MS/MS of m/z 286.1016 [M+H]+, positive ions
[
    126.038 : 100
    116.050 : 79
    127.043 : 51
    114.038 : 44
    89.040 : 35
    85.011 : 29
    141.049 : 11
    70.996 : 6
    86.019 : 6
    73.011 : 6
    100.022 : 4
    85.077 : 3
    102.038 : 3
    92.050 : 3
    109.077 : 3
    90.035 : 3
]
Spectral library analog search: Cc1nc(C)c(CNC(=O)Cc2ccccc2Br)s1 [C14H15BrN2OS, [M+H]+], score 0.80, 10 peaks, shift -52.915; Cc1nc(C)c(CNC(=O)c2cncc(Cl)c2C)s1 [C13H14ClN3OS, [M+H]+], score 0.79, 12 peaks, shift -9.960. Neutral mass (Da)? 285.0936. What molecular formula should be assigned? C15H15N3OS. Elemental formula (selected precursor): C15H16N3OS+. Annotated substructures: amide; nitrile; benzene ring; thiazole. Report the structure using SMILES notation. Cc1nc(C)c(CNC(=O)Cc2ccc(C#N)cc2)s1. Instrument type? Bruker timsTOF Pro 2. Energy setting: 60 eV. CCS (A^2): 170.1.
